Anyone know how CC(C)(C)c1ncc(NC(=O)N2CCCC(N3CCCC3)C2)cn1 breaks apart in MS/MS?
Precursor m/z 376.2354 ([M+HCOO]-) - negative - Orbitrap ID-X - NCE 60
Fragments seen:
**LARGE (above 30% of base peak)** 176.0835 [C9H10N3O-]; 330.2314 [C18H28N5O-]
**MEDIUM (5-30%)** 41.9983 [CNO-]; 44.9980; 160.0521 [C8H6N3O-]; 161.0603
